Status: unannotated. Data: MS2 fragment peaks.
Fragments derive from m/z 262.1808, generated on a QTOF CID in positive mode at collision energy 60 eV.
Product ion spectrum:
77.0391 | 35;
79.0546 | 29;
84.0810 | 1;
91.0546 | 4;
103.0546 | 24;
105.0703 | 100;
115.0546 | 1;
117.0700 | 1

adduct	[M+H]+
neutral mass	261.1729
diagnostic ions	91.0546 = benzyl/tropylium, 77.0391 = phenyl
formula	C16H23NO2
groups	carboxylic acid; tertiary amine; benzene ring; piperidine
smiles	Cc1ccc(C(C)CN2CCCC(C(=O)O)C2)cc1
name	(3R)-1-[2-(4-methylphenyl)propyl]piperidine-3-carboxylic acid
